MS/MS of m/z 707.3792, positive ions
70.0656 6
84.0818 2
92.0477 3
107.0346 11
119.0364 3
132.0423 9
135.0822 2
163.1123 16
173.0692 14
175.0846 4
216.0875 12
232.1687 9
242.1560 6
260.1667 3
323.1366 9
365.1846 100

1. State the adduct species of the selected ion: [2M+Na]+
2. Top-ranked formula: C20H26N2O3
3. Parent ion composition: C40H52N4NaO6+
4. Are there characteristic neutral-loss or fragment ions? 70.0656 = pyrrolinium (proline/pyrrolidine immonium)
5. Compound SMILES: Cc1ccc(C(C)C)c(OCC(=O)N2CCCC2c2cc(C)on2)c1
6. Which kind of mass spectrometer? Bruker timsTOF Pro 2
7. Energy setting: 60 eV
8. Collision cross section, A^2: 263.6
